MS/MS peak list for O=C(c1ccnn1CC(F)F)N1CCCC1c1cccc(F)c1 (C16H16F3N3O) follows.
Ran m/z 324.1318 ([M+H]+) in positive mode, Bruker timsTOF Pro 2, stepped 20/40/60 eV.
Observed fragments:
- Low abundance, below 5%: 84.025 129.070 133.049 147.061
- Less abundant, 5-30%: 109.046 134.053 139.031 149.077 159.037 304.126
- Abundant, above 30% of base peak: 324.133
CCS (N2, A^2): 167.5
